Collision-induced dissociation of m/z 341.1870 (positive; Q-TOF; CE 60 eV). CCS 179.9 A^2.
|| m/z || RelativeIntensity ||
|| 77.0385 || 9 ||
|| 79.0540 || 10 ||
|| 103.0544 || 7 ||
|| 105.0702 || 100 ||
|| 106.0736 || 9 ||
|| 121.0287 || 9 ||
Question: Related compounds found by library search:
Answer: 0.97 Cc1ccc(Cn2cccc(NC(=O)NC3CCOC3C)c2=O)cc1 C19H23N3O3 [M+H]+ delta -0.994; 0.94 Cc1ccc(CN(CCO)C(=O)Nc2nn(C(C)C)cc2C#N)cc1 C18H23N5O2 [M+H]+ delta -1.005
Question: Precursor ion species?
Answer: [M+H]+
Question: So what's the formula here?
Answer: C20H24N2O3
Question: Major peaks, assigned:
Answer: 121.0287 C7H5O2+, 105.0702 C8H9+, 103.0544 C8H7+, 79.0540 C6H7+, 77.0385 C6H5+
Question: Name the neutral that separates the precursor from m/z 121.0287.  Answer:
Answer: C13H20N2O
Question: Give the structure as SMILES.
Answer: c1cccc(OCC(=O)NC(C)Cc2ccccc2C)c1C(=O)NC
